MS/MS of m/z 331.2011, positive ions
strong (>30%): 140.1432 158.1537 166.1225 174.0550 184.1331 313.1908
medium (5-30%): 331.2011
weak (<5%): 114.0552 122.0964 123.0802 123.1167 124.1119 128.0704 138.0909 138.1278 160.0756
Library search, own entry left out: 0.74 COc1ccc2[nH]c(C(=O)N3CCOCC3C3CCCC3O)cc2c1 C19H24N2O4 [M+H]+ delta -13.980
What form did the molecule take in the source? [M+H]+
Neutral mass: 330.1943
Determine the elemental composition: C19H26N2O3
What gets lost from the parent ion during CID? H2O (water) to 313.1908
Chemotaxonomic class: Indolecarboxylic acids and derivatives
Notes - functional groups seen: amide; alcohol; methoxy; benzene ring; indole; piperidine
Connectivity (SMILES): COc1ccc2[nH]c(C(=O)N3CCC(CC(C)(C)O)CC3)cc2c1
Instrument: Orbitrap ID-X
Collision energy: NCE 20%
